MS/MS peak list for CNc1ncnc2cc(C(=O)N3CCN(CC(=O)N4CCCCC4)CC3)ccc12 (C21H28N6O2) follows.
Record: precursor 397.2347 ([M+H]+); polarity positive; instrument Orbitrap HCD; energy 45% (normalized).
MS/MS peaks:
mz_array: [98.084, 186.066, 229.108, 284.151]
intensity_array: [3, 100, 13, 48]
